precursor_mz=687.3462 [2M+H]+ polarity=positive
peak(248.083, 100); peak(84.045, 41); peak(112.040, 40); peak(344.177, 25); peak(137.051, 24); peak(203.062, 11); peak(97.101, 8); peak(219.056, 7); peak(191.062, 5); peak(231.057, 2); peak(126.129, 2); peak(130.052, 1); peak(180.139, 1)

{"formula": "C19H22FN3O2", "fragments": "344.177 C19H23FN3O2+; 248.083 C12H11FN3O2+; 219.056 C11H8FN2O2+; 203.062 C11H8FN2O+; 137.051 C7H6FN2+; 97.101 C7H13+; 84.045 C4H6NO+", "smiles": "O=C1CC(c2nc(-c3ccc(F)cc3)no2)CN1C1CCCCCC1", "instrument": "Bruker timsTOF Pro 2", "collision_energy": "60 eV", "ccs": "259.7"}
